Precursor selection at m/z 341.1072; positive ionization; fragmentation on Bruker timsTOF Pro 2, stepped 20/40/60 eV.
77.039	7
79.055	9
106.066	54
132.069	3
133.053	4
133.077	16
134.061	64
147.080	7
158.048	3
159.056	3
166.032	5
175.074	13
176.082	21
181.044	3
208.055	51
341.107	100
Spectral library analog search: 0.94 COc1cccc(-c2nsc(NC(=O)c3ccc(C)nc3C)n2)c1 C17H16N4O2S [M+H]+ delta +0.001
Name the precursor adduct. [M+H]+
Anyone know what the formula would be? C17H16N4O2S
Fragmentation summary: 208.055 C9H10N3OS+, 134.061 C8H8NO+, 106.066 C7H8N+
Hallmark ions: 77.039 = phenyl
Putative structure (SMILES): COc1ccc(-c2nsc(NC(=O)c3ccc(C)nc3C)n2)cc1
